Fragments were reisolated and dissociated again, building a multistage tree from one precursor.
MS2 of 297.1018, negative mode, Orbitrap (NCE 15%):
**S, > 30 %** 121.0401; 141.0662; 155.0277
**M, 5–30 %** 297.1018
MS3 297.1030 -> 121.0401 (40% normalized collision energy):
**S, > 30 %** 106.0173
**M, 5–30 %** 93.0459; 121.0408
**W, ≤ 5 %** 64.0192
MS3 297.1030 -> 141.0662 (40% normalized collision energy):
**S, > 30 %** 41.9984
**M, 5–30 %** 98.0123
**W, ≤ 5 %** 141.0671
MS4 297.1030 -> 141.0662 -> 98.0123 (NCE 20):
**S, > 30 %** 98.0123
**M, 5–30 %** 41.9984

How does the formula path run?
C12H17N4O3S- -(C6H12N2O2S)-> C6H5N2O-
C12H17N4O3S- -(C6H8N2OS)-> C6H9N2O2- -(C3H7)-> C3H2N2O2-
Name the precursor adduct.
[M-H]-
What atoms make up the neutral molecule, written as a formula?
C12H18N4O3S
Structural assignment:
CNC(=O)c1ccsc1NC(=O)NC(C(N)=O)C(C)C
